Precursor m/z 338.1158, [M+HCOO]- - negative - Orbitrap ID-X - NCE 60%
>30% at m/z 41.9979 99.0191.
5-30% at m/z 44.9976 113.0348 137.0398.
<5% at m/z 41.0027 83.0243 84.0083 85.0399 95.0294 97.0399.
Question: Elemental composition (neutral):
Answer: C14H16FN3O3
Question: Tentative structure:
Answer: Cc1nocc1NC(=O)NCC(C)(O)c1ccc(F)cc1
